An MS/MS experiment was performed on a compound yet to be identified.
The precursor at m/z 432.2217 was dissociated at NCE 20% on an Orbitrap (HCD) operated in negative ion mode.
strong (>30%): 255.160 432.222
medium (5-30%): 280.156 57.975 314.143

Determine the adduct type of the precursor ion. [M-H]-. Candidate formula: C25H31N5S. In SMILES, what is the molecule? CN1CCN(c2cc(C)c3cc(NC(=S)NCCc4cccc(C)c4)ccc3n2)CC1. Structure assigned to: 3-[4-METHYL-2-(4-METHYLPIPERAZIN-1-YL)QUINOLIN-6-YL]-1-[2-(3-METHYLPHENYL)ETHYL]THIOUREA.
